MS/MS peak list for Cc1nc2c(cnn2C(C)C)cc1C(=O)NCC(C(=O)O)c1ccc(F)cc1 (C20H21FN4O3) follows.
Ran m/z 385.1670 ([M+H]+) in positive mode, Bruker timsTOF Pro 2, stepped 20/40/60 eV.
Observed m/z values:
large (above 30% of base peak) at m/z 385.169 [C20H22FN4O3+], 160.051, 132.056 [C7H6N3+].
medium (5-30%) at m/z 343.121 [C17H16FN4O3+], 133.063 [C9H9O+], 202.098, 105.046, 189.078.
small (below 5%) at m/z 162.067 [C8H8N3O+], 104.050, 175.062 [C8H7N4O+].
